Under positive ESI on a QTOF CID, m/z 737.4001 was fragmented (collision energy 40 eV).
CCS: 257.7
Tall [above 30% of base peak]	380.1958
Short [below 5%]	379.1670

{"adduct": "[2M+Na]+", "neutral_mass": "357.2052", "formula": "C20H27N3O3"}
